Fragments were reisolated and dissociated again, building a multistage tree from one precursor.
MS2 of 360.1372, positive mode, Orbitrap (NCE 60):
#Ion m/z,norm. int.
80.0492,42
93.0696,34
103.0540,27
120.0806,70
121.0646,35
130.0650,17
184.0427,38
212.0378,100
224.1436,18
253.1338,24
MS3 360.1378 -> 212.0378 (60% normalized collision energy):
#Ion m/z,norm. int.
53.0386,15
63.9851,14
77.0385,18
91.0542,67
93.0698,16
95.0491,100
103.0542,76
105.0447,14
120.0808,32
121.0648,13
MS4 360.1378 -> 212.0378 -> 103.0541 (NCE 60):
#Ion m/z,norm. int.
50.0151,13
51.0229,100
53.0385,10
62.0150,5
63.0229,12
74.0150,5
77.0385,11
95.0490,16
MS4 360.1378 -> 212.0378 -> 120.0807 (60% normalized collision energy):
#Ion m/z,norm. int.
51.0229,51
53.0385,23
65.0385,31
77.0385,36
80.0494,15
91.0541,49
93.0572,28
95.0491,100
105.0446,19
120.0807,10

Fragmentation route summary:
C18H22N3O3S+ -(C9H12N2)-> C9H10NO3S+ -(CH3NO3S)-> C8H7+
C18H22N3O3S+ -(C9H12N2)-> C9H10NO3S+ -(CO3S)-> C8H10N+
1. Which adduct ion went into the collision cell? [M+H]+
2. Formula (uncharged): C18H21N3O3S
3. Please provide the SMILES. Cc1cc(S(N)(=O)=O)cc(C(=O)N2CCCC2c2ccncc2)c1C
